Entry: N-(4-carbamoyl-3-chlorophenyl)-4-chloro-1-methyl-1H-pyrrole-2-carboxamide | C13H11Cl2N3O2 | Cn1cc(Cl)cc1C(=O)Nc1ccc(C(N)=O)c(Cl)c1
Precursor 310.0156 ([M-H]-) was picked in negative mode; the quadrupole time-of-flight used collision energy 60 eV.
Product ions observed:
- below 5%: 89.0024,91.0301,133.0408,113.0145,152.0165
- 5-30%: 159.0204,116.0133
- above 30% of base peak: 114.0116
